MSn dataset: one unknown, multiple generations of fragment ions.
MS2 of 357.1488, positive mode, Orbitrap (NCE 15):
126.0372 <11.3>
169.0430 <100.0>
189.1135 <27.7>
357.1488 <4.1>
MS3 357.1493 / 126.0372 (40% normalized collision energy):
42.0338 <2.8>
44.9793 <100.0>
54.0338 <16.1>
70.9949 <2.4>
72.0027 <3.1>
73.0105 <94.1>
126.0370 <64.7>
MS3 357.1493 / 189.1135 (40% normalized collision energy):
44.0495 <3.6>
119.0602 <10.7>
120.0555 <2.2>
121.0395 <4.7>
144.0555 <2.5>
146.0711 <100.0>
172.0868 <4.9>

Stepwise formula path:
C17H21N6OS+, minus C11H13N5O gives C6H8NS+
C17H21N6OS+, minus C7H8N2OS gives C10H13N4+
adduct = [M+H]+
formula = C17H20N6OS
smiles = Cc1csc(C(C)NC(=O)N2CCN(c3ccc(C#N)cn3)CC2)n1
